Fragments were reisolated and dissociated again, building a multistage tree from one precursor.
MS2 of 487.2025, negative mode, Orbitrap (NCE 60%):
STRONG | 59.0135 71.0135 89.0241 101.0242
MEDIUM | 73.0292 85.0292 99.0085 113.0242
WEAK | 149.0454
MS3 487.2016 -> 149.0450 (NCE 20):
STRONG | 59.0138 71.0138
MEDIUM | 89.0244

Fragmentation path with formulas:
C19H35O14- -(C14H26O9)-> C5H9O5-
{"adduct": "[M+HCOO]-", "formula": "C18H34O12", "class": "Fatty acyl glycosides", "smiles": "OC1C(OCCC(O)(CO)C(C)C)OC(COC2OCC(O)(CO)C2O)C(O)C1O"}
